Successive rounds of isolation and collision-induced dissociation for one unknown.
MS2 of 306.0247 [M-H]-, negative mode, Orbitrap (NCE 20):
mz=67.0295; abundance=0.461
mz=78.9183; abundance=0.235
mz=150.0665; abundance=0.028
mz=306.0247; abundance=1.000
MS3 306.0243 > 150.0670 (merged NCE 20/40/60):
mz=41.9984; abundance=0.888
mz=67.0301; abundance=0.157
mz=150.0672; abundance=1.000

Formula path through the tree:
C13H13BrN3O- -(C6H5Br)-> C7H8N3O-
1. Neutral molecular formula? C13H14BrN3O
2. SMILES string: O=C(NCCCn1ccnc1)c1cccc(Br)c1
